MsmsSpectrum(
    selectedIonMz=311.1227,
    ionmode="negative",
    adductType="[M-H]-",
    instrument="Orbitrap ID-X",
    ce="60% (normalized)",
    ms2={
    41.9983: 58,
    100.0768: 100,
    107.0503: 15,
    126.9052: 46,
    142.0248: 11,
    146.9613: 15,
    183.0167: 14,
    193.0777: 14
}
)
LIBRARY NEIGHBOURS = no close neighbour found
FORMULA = C18H20N2OS
FRAGMENTS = 100.0768 C5H10NO-; 41.9983 CNO-
RDBE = 10
